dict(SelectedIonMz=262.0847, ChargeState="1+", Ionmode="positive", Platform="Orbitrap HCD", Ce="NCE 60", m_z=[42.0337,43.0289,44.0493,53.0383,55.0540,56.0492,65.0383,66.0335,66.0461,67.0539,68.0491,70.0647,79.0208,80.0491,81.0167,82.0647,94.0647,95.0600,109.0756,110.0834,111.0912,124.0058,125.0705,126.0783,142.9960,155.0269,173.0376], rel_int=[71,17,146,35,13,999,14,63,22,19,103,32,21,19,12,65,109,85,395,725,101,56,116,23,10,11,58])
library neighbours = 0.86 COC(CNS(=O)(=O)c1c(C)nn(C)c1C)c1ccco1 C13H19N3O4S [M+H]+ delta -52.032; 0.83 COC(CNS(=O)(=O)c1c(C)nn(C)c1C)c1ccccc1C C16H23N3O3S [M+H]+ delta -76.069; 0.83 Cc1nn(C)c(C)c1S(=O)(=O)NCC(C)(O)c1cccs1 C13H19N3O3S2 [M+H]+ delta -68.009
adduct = [M+H]+
neutral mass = 261.0783
formula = C9H15N3O4S
smiles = S(=O)(=O)(c1c(C)nn(C)c1C)N(C)CC(=O)O
